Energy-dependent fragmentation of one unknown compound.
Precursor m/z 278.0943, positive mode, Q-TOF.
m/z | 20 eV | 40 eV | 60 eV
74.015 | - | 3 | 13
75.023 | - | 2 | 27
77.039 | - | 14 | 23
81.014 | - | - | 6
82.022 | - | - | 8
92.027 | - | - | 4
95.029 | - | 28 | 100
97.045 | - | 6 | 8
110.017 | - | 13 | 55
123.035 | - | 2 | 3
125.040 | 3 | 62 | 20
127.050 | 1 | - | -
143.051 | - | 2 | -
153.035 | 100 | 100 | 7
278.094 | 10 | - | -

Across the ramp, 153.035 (C8H6FO2+) is the base peak at the low end and 95.029 (C6H4F+) at the high end.
1. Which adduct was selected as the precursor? [M+H]+
2. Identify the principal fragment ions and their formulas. 153.035 C8H6FO2+, 125.040 C7H6FO+, 95.029 C6H4F+, 77.039 C6H5+, 75.023 C6H3+
3. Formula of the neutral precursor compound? C13H12FN3O3
4. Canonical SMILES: COc1cc(C(=O)Nc2cc(C)[nH]c(=O)n2)ccc1F
